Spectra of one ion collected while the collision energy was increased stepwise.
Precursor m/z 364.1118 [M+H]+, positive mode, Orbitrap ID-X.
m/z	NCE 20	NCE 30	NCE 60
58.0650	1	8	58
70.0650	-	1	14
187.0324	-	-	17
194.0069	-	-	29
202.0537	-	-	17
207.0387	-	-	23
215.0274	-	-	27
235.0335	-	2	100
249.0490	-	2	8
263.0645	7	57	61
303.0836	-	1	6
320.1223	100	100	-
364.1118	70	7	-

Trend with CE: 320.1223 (C16H19FN3OS+) dominant early, 235.0335 (C11H8FN2OS+) dominant late.
{"fragments": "320.1223 C16H19FN3OS+, 263.0645 C13H12FN2OS+, 235.0335 C11H8FN2OS+, 215.0274 C11H7N2OS+, 207.0387 C10H8FN2S+, 194.0069 C9H5FNOS+, 70.0650 C4H8N+, 58.0650 C3H8N+", "formula": "C17H18FN3O3S", "name": "Rufloxacin", "smiles": "CN1CCN(c2c(F)cc3c(=O)c(C(=O)O)cn4c3c2SCC4)CC1"}
